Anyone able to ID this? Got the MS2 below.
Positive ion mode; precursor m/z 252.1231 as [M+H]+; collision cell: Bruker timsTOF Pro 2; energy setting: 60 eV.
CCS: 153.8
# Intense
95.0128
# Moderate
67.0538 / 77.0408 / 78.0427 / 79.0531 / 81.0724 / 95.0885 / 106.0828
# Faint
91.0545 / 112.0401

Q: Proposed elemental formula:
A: C13H17NO4
Q: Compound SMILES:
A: O=C(O)CC1CCCCC1NC(=O)c1ccco1
